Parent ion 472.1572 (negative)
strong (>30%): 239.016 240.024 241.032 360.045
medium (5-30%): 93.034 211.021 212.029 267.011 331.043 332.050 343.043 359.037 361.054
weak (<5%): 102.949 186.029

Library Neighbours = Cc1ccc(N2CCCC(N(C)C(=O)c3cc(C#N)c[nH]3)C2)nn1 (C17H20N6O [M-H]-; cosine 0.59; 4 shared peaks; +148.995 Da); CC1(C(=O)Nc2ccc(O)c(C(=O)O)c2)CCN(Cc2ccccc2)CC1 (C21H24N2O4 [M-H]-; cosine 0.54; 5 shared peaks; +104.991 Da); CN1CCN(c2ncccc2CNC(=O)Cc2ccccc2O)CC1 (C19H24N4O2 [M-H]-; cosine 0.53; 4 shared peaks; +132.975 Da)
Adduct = [M-H]-
Neutral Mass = 473.1661
Formula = C28H27NO4S
Fragments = 267.011 C15H7O3S-, 241.032 C14H9O2S-, 240.024 C14H8O2S-, 239.016 C14H7O2S-, 212.029 C13H8OS-
Rdbe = 16
Class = Organooxygen compounds / Carbonyl compounds
Smiles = O=C(c1ccc(OCCN2CCCCC2)cc1)c1c(-c2ccc(O)cc2)sc2cc(O)ccc12
Name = raloxifene
Instrument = Orbitrap ID-X
Collision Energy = NCE 60%
